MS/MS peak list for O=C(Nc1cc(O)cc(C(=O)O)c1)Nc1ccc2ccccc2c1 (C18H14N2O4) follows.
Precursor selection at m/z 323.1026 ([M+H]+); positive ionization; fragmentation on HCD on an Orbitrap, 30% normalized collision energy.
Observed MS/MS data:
110.0600=7 C6H8NO+, 136.0394=3 C7H6NO2+, 144.0809=100 C10H10N+, 154.0500=31 C7H8NO3+, 162.0188=7 C8H4NO3+, 305.0930=3 C18H13N2O3+
